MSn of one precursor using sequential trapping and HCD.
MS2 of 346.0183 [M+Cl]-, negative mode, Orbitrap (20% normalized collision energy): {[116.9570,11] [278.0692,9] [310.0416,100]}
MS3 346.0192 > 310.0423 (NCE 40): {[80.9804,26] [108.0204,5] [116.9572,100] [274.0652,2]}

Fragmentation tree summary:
C13H14Cl2N3O2S- -(ClH)-> C13H13ClN3O2S-
{"formula": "C13H14ClN3O2S", "smiles": "O=C(Nc1cnn(CC2CCCO2)c1)c1ccc(Cl)s1"}
